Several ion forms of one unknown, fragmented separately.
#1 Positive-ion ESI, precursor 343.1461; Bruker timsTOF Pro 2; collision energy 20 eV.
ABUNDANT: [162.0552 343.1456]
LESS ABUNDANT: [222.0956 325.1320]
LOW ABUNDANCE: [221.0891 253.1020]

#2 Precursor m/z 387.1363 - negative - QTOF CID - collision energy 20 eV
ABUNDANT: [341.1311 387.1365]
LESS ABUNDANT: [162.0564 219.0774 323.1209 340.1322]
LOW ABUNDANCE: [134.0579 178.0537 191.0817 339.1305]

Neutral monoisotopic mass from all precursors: 342.1388 from 343.1461 as [M+H]+, 342.1381 from 387.1363 as [M+HCOO]-.
MolecularFormula:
C19H19FN2O3
Major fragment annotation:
from the [M+H]+ precursor, 325.1320 C19H18FN2O2+; 253.1020 C17H14FO+; 162.0552 C9H8NO2+
Annotation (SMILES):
CNC(=O)c1cccc(C(=O)N2CC(O)CC2c2ccc(F)cc2)c1
